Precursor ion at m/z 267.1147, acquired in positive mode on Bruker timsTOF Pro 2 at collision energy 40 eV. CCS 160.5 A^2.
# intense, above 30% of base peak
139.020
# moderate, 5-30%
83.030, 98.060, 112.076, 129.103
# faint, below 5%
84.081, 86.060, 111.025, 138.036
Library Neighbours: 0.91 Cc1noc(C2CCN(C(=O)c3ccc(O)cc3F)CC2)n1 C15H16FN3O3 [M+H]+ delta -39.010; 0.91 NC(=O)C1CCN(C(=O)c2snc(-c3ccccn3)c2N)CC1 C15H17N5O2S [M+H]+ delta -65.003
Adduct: [M+H]+
Formula: C13H15FN2O3
Diagnostic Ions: 84.081 = tetrahydropyridinium (piperidine type)
Rdbe: 7
Groups: amide, lactam, phenol, benzene ring, aryl fluoride
Smiles: CN1CC(NC(=O)c2c(O)cccc2F)CCC1=O
